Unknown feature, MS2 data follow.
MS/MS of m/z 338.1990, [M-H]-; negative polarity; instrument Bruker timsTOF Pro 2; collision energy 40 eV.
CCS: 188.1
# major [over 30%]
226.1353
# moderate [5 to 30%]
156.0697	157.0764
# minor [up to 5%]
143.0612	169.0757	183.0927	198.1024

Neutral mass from [M-H]-: 338.1990 + 1.0073 = 339.2063 Da.
Filtering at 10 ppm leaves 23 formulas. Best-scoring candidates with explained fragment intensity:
C19H25N5O +1.1 ppm, 100%
C16H26FN5O2 -2.3 ppm, 14%
C11H29N7O3S +3.0 ppm, 98%
C12H30N5O4P +8.1 ppm, 87%
C19H30FNOS +9.0 ppm, 80%
Assigned: C19H25N5O; ppm error +1.1; rings + double bonds 10.
Taking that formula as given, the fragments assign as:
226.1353 C14H16N3-, loss of C5H8N2O
183.0927 C12H11N2-, loss of C7H13N3O
157.0764 C10H9N2-, loss of C9H15N3O
156.0697 C10H8N2-, loss of C9H16N3O
143.0612 C9H7N2-, loss of C10H17N3O
Q: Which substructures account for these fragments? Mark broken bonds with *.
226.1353 *C(C)N1CCC(c2nc3ccccc3[nH]2)CC1
183.0927 *CCC(CC*)c1nc2ccccc2[nH]1
Taken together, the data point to CC(C)c1noc(C(C)N2CCC(c3nc4ccccc4[nH]3)CC2)n1 (C19H25N5O).
